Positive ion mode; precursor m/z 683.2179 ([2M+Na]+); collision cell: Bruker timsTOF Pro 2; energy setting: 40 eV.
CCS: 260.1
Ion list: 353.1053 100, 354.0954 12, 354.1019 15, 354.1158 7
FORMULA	C16H18N4O2S
RDBE	10
